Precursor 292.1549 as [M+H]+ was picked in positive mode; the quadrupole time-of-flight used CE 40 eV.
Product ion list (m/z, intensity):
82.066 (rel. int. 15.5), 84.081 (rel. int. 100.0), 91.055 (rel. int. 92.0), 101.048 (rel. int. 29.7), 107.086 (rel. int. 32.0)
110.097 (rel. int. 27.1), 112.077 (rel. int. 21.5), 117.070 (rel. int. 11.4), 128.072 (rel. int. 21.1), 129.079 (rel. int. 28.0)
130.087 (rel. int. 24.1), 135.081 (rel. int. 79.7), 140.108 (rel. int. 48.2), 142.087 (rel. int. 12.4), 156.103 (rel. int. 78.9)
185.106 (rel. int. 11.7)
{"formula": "C16H21NO4", "groups": "carboxylic acid; amide; benzene ring; pyrrolidine", "smiles": "Cc1cccc(OC(C)C(=O)N2CCC(C)(C(=O)O)C2)c1"}
